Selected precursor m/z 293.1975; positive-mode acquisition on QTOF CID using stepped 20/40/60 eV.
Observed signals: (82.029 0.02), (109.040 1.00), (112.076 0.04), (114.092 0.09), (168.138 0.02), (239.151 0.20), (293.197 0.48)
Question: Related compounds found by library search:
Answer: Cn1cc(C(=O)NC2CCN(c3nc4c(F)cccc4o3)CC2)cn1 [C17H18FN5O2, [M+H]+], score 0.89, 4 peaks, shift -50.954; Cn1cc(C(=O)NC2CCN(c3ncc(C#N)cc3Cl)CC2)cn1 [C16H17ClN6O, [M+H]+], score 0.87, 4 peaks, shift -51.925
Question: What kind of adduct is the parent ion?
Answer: [M+H]+
Question: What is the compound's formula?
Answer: C15H24N4O2
Question: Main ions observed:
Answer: 239.151 C11H19N4O2+; 114.092 C6H12NO+; 112.076 C6H10NO+; 109.040 C5H5N2O+
Question: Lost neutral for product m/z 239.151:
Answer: C4H6
Question: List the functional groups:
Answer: amide; tertiary amine; morpholine; pyrazole
Question: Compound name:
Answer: N-(cyclopropylmethyl)-1-methyl-N-[(4-methylmorpholin-2-yl)methyl]-1H-pyrazole-4-carboxamide
Question: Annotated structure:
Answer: CN1CCOC(CN(CC2CC2)C(=O)c2cnn(C)c2)C1
